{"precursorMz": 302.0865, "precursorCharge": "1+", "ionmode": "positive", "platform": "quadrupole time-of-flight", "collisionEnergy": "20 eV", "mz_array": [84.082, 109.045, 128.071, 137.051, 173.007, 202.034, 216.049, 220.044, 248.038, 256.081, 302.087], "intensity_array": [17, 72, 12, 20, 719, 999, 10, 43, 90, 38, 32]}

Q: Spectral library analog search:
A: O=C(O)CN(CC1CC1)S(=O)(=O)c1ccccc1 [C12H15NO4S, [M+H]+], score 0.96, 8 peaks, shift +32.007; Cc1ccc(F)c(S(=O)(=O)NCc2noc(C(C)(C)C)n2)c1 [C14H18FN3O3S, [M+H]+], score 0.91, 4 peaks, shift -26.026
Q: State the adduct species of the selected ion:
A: [M+H]+
Q: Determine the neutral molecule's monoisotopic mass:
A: 301.0784
Q: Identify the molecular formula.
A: C13H16FNO4S
Q: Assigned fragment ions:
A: 248.038 C9H11FNO4S+, 220.044 C8H11FNO3S+, 202.034 C8H9FNO2S+, 173.007 C7H6FO2S+, 109.045 C7H6F+
Q: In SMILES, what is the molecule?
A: Cc1cc(S(=O)(=O)N(CC(=O)O)C2CCC2)ccc1F
